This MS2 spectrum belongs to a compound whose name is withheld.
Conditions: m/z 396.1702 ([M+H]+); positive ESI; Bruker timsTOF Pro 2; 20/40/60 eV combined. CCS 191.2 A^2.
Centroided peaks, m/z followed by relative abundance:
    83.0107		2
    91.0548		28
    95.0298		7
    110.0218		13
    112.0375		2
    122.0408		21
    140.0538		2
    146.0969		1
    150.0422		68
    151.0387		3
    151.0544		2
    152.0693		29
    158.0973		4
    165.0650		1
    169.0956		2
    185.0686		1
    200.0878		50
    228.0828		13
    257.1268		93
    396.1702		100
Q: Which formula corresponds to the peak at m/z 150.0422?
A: C5H5F3N2+
Q: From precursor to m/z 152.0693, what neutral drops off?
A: C14H13FN2O
Q: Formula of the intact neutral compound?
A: C20H21F4N3O
Q: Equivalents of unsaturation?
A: 10
Q: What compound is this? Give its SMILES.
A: O=C(Nc1ccc(F)cc1)C(NC1CCN(CC(F)(F)F)C1)c1ccccc1
